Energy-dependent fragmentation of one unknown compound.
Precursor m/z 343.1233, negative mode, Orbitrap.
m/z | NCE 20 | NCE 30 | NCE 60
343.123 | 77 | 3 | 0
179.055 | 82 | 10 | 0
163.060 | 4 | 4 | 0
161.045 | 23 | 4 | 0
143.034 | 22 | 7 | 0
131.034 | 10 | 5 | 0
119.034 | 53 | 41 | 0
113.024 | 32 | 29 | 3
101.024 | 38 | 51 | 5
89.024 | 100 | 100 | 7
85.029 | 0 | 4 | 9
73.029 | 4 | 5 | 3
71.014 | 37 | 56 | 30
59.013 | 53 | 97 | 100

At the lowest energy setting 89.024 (C3H5O3-) is the base peak; at the highest, 59.013 (C2H3O2-) is.
Precursor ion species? [M-H]-. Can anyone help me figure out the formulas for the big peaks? 179.055 C6H11O6-, 161.045 C6H9O5-, 143.034 C6H7O4-, 131.034 C5H7O4-, 119.034 C4H7O4-, 113.024 C5H5O3-, 101.024 C4H5O3-, 89.024 C3H5O3-. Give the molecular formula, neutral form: C12H24O11. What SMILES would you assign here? OC1C(CO)OC(OC(C(O)CO)C(O)C(O)CO)C(O)C1O. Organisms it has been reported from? Helianthus annuus.
